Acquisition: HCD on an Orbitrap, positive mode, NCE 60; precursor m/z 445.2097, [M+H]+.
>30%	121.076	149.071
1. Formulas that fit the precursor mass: C23H24N8O2 (+0.5 ppm), C18H34ClFN2O7 (-3.2 ppm), C10H28F4N10O3S (+4.9 ppm); 81 CHNOPSFCl formulas within 5 ppm
2. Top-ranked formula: C23H24N8O2
3. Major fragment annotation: 149.071 C8H9N2O+, 121.076 C7H9N2+
4. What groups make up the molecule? amide, benzene ring, imidazole, pyrazole
5. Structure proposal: O=C(Nc1ccc2[nH]nc(NC(=O)C3CCn4ccnc4C3)c2c1)C1CCn2ccnc2C1
